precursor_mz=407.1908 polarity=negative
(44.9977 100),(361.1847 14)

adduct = [M+HCOO]-
candidate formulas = C14H22N10O2 (-0.3 ppm), C19H24F2N4O (+2.2 ppm), C9H22F4N10O (+3.3 ppm), C12H27N8O3P (-4.9 ppm); 23 CHNOPSFCl formulas within 5 ppm
formula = C19H24F2N4O
fragments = 361.1847 C19H23F2N4O-
groups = amide, benzene ring, piperidine, aryl fluoride
smiles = CCCC(C)NC(=O)C1CCCN(c2cnc3cc(F)c(F)cc3n2)C1
instrument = Orbitrap ID-X
collision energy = NCE 15%
